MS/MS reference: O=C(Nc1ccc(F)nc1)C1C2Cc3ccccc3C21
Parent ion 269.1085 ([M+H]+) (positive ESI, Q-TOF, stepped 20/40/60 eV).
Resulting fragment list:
mz_values = [269.1086,113.0515,129.0705,128.0626,139.0310,153.0466,93.0456,127.0549,157.0655,117.0707,86.0405,119.0243]
intensity_values = [100,49,30,29,12,12,11,11,10,3,3,3]
annotation = ["C16H14FN2O+","C5H6FN2+","","","C6H4FN2O+","C7H6FN2O+","","","C11H9O+","","","C6H3N2O+"]
